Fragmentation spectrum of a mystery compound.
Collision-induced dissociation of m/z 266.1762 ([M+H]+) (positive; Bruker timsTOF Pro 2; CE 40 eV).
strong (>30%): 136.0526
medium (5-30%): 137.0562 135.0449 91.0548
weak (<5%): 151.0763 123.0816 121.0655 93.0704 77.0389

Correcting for [M+H]+, the parent compound comes out at 266.1762 - 1.0073 = 265.1689 Da.
Formula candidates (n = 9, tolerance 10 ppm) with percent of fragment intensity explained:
C15H23NO3 +4.3 ppm, 97%
C10H24ClN5O +7.5 ppm, 81%
C9H24N5O2P +8.2 ppm, 61%
Best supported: C15H23NO3, mass error +4.3 ppm, RDBE 5.
Fragment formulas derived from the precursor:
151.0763 C9H11O2+, loss of C6H13NO
136.0526 C8H8O2+, loss of C7H16NO
135.0449 C8H7O2+, loss of C7H17NO
91.0548 C7H7+, loss of C8H17NO3; benzyl/tropylium
Pieces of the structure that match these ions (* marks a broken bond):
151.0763 *Cc1cccc(OC)c1OC
136.0526 *c1cccc(OC)c1OC
135.0449 *c1cccc(OC)c1OC
Verdict: COc1cccc(CNC2CCC(O)CC2)c1OC (formula C15H23NO3).
